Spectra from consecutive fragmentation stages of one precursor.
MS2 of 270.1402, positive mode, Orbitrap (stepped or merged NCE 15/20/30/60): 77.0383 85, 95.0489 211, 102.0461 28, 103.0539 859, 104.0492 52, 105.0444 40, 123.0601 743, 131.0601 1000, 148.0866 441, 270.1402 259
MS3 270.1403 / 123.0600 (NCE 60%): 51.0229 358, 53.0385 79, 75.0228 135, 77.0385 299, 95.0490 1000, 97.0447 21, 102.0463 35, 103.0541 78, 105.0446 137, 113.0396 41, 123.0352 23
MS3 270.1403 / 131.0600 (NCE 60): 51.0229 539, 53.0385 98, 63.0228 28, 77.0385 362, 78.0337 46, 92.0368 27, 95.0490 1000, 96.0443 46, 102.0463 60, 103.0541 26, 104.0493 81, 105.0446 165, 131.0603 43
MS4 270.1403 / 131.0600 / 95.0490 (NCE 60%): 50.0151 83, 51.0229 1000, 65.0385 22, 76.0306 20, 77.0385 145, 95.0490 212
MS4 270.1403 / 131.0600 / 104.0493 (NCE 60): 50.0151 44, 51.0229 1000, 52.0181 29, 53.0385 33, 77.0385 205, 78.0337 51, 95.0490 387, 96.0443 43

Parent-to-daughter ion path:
C16H17FN3+, minus C8H9N3 gives C8H8F+
C16H17FN3+, minus C8H10FN gives C8H7N2+, minus CHN gives C7H6N+
- How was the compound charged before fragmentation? [M+H]+
- Molecular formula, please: C16H16FN3
- Structural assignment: CC(NCc1ccc2cn[nH]c2c1)c1ccccc1F
